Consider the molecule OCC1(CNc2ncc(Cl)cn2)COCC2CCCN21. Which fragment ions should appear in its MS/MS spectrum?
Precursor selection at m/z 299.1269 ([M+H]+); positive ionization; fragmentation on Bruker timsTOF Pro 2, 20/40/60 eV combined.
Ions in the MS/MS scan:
70.066	5	C4H8N+
82.066	3	C5H8N+
84.081	15	C5H10N+
94.066	2	C6H8N+
96.081	6	C6H10N+
98.097	17	C6H12N+
112.076	2	C6H10NO+
112.112	9	C7H14N+
112.991	4	C4H2ClN2+
114.092	29	C6H12NO+
122.097	4	C8H12N+
140.107	27	C8H14NO+
142.017	10	C5H5ClN3+
152.107	24	C9H14NO+
168.033	5	C7H7ClN3+
170.118	98	C9H16NO2+
180.033	2	C8H7ClN3+
281.117	9	C13H18ClN4O+
299.127	100	C13H20ClN4O2+
CCS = 164.6
